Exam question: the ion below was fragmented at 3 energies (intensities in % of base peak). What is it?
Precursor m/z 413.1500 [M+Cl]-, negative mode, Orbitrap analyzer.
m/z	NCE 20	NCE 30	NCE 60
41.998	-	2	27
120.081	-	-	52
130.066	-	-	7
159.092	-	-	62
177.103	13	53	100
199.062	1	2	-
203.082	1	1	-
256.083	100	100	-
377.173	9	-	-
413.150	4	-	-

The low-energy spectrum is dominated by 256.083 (C12H10N5O2-), the high-energy spectrum by 177.103 (C10H13N2O-).
Top-ranked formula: C20H22N6O2. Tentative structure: Cc1cccc(C)c1NC(=O)CNC(=O)NCc1ccnc(-n2ccnc2)c1.
